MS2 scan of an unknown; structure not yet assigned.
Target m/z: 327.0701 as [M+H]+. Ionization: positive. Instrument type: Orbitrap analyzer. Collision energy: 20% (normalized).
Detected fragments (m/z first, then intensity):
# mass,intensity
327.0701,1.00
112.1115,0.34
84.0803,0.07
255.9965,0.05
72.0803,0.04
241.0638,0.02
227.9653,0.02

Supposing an [M+H]+ ion, M works out to 327.0701 - 1.0073 = 326.0628 Da.
Elemental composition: C14H19BrN2O2, -0.5 ppm, RDBE 6.
Fragment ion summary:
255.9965 C10H11BrNO2+, loss of pyrrolidine (C4H9N)
112.1115 C7H14N+, loss of C7H6BrNO2
84.0803 C5H10N+, loss of C9H10BrNO2
72.0803 C4H10N+, loss of C10H10BrNO2
Matched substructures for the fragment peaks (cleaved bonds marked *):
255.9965 *CCCNc1cc(Br)cc(C(=O)O)c1
112.1115 *CCCN1CCCC1
84.0803 *CN1CCCC1
72.0803 *N1CCCC1
With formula C14H19BrN2O2, the structure that explains the spectrum is O=C(O)c1cc(Br)cc(NCCCN2CCCC2)c1.
